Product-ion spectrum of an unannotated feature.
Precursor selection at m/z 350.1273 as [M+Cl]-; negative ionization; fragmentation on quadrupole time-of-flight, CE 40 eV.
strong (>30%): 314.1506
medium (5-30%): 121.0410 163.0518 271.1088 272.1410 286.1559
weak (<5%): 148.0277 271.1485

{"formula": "C17H21N3O3", "rdbe": "9", "groups": "amide, lactam, secondary amine, benzene ring, pyrrolidine", "smiles": "C1CCC2(C(=O)Nc3ccc4c(c3)OCC(=O)N4)CNCC2C1"}
